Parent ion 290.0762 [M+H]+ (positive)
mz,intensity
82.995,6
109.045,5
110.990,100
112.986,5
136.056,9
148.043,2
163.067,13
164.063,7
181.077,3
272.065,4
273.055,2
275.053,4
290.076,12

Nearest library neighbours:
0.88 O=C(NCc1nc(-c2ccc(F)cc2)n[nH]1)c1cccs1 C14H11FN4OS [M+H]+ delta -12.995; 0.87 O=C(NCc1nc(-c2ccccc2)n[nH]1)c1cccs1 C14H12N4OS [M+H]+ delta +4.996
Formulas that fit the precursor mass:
C14H12FN3OS (+1.4 ppm), C17H11N3S (+5.4 ppm), C14H9F2N3O2 (+9.1 ppm); 44 CHNOPSFCl formulas within 10 ppm
What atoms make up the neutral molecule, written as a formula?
C14H12FN3OS
Which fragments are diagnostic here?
109.045 = fluorobenzyl
Groups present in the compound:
aniline nitrogen, benzene ring, thiophene, aryl fluoride
Can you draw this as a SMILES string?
Cc1cc(F)ccc1NCc1noc(-c2cccs2)n1
MS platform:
Bruker timsTOF Pro 2
Which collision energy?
stepped 20/40/60 eV
Collision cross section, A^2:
163.8
